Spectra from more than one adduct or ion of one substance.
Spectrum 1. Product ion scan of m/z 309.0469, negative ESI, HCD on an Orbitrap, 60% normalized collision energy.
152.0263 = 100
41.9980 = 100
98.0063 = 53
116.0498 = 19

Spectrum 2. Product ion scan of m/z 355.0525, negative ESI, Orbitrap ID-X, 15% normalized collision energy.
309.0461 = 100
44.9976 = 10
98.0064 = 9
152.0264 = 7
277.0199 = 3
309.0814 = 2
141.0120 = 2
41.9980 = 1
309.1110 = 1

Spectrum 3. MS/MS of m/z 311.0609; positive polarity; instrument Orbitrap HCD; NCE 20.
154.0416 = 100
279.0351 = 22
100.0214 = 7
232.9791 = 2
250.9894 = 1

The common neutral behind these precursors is 310.0542 from 309.0469 as [M-H]-, 310.0543 from 355.0525 as [M+HCOO]-, 310.0536 from 311.0609 as [M+H]+.
- Based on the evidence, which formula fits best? C14H15ClN2O2S
- Fragment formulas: from the [M+H]+ precursor, 279.0351 C13H12ClN2OS+, 154.0416 C8H9ClN+, 100.0214 C4H6NS+
- Compound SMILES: COC(CNC(=O)Nc1cccs1)c1ccccc1Cl
